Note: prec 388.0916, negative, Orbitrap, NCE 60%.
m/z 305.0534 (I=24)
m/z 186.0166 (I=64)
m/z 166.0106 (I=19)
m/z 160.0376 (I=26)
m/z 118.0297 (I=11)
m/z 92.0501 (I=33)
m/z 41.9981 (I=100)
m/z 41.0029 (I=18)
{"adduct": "[M-H]-", "formula": "C19H14F3N3O3", "smiles": "n1oc(C(=O)Nc2cccc(C(=O)Nc3cccc(C(F)(F)F)c3)c2)cc1C"}
